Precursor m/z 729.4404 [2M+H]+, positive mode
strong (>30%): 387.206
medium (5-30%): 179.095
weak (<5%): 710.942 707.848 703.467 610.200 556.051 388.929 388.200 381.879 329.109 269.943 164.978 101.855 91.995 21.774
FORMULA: C20H29FN2O3
RDBE: 7
INSTRUMENT: Bruker timsTOF Pro 2
COLLISION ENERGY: 20/40/60 eV combined
CCS: 263.7
